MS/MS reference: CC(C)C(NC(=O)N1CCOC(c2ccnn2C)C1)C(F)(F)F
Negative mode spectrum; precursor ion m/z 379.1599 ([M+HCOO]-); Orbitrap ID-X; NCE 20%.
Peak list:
{44.9981  11 | 66.0350  8 | 84.0456  21 | 123.0567  5 | 166.0988  76 | 333.1545  100}
